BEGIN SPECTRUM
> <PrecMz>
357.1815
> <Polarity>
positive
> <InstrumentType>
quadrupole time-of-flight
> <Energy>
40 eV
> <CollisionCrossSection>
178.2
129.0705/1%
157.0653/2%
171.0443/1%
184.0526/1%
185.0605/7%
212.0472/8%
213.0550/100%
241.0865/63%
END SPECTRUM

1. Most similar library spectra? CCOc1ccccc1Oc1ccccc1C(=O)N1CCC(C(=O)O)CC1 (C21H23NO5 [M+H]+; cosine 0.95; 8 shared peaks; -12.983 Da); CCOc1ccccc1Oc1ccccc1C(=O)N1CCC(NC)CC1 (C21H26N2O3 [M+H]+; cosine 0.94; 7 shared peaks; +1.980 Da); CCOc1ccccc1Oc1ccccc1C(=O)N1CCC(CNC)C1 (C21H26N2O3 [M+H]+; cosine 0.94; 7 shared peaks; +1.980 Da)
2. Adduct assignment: [M+H]+
3. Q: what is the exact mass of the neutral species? 356.1736
4. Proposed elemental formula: C20H24N2O4
5. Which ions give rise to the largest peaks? 241.0865 C15H13O3+, 213.0550 C13H9O3+, 185.0605 C12H9O2+
6. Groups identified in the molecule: amide, primary amine, benzene ring, morpholine
7. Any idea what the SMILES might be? c1cccc(C(=O)N2CCOC(CN)C2)c1Oc1ccccc1OCC
